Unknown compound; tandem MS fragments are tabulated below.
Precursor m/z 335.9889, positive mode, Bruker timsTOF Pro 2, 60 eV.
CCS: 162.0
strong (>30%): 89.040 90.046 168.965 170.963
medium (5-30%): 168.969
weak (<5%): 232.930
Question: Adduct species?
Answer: [M+H]+
Question: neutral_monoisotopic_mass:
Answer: 334.9827
Question: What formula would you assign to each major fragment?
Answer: 168.965 C7H6Br+; 90.046 C7H6+; 89.040 C7H5+
Question: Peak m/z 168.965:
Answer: C7H6Br+
Question: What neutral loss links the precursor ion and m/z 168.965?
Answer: C4H9NO4S
Question: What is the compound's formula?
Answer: C11H14BrNO4S
Question: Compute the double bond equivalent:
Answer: 5
Question: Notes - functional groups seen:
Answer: carboxylic acid, sulfonamide, benzene ring, aryl bromide
Question: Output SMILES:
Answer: Cc1cc(Br)cc(S(=O)(=O)N(C)CCC(=O)O)c1
